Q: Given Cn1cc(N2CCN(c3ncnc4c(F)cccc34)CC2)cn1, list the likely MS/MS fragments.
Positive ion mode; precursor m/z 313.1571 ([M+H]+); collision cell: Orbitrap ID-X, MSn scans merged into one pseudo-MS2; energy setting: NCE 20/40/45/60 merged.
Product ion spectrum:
63.0228 6
75.0229 7
89.0385 23
102.0338 10
109.0448 6
110.0712 13
116.0494 19
120.0444 7
129.0447 16
130.0399 9
146.0401 7
147.0353 6
149.0510 60
163.0666 81
190.0776 100
313.1570 57
